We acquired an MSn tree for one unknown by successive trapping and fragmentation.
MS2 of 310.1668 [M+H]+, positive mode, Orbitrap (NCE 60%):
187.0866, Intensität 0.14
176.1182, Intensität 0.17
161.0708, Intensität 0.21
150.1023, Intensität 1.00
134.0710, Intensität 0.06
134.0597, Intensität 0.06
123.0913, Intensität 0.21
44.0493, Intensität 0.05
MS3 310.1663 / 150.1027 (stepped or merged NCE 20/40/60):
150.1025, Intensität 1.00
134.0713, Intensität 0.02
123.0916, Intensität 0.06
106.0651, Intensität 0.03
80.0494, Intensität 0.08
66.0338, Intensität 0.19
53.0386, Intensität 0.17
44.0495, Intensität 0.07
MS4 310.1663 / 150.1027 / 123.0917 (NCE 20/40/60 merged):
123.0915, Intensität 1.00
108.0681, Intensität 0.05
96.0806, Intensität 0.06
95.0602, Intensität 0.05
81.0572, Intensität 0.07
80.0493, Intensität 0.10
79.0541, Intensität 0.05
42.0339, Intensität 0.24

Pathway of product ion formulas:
C17H20N5O+, minus C9H8N2O gives C8H12N3+, minus CHN gives C7H11N2+
Elemental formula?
C17H19N5O
Q: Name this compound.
2-[4-(5,6-Dimethylpyrimidin-4-yl)piperazin-1-yl]-1,3-benzoxazole
2D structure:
Cc1ncnc(N2CCN(c3nc4ccccc4o3)CC2)c1C
